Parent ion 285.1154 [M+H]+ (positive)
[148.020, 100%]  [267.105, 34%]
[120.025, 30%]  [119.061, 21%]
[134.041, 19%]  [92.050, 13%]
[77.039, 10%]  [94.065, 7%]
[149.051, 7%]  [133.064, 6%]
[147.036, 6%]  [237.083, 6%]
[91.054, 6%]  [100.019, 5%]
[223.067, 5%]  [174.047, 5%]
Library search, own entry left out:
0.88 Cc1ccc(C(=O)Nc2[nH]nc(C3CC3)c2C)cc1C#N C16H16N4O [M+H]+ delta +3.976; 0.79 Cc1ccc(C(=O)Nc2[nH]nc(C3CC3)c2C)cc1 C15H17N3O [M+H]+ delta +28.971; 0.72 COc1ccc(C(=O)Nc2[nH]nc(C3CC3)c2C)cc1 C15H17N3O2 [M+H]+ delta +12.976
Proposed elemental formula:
C15H13FN4O
What's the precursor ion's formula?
C15H14FN4O+
Compound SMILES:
Cc1c(C2CC2)n[nH]c1NC(=O)c1ccc(F)c(C#N)c1
MS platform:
Bruker timsTOF Pro 2
CE:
40 eV
Collision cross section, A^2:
171.7
